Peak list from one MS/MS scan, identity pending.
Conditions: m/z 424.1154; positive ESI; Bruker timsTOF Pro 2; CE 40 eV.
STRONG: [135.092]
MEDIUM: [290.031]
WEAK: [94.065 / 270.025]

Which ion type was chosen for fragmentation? [M+H]+
So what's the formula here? C19H17ClF3N5O
Assigned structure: Cn1ncc2c1CCCC2Nc1cnn(-c2cccc(C(F)(F)F)c2)c(=O)c1Cl
